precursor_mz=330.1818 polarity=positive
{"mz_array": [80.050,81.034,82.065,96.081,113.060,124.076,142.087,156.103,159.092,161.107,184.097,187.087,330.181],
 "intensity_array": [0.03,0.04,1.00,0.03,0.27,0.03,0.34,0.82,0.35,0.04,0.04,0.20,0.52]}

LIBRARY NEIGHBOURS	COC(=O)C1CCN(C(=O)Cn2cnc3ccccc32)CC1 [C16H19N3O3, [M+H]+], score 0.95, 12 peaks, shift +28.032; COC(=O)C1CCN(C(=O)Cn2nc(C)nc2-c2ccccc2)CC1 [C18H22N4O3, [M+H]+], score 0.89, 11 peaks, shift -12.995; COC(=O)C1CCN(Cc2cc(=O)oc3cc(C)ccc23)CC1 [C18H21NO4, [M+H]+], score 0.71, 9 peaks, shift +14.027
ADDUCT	[M+H]+
FORMULA	C18H23N3O3
FRAGMENTS	187.087 C11H11N2O+; 161.107 C10H13N2+; 159.092 C10H11N2+; 156.103 C8H14NO2+; 142.087 C7H12NO2+; 113.060 C6H9O2+; 82.065 C5H8N+; 81.034 C5H5O+
SMILES	COC(=O)C1CCN(C(=O)Cn2cnc3cc(C)c(C)cc32)CC1
INSTRUMENT	Bruker timsTOF Pro 2
COLLISION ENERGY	40 eV
CCS	183.2
